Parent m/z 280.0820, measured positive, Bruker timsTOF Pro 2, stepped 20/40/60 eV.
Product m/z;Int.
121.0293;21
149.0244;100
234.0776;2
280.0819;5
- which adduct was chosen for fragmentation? [M+H]+
- What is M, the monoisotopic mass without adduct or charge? 279.0743
- Molecular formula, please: C13H13NO6
- For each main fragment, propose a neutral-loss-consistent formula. 149.0244 C8H5O3+; 121.0293 C7H5O2+
- Double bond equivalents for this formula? 8
- Identify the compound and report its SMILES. O=C(O)C1CN(C(=O)c2ccc3c(c2)OCO3)CCO1
